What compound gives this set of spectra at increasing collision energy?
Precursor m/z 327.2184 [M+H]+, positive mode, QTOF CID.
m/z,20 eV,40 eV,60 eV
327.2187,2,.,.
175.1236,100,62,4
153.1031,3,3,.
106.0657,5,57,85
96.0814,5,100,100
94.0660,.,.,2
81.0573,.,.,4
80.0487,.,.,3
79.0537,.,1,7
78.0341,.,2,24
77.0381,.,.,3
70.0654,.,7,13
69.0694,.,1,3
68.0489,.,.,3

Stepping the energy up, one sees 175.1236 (C11H15N2+) lose its lead to 96.0814 (C6H10N+).
- Fragment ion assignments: 175.1236 C11H15N2+, 106.0657 C7H8N+, 96.0814 C6H10N+, 78.0341 C5H4N+, 70.0654 C4H8N+
- Which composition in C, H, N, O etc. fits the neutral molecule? C19H26N4O
- Assigned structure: N(C)(C)Cc1cc(OC2CCN(C(C)c3ccccn3)C2)ccn1
- Record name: dimethyl({[4-({1-[1-(pyridin-2-yl)ethyl]pyrrolidin-3-yl}oxy)pyridin-2-yl]methyl})amine
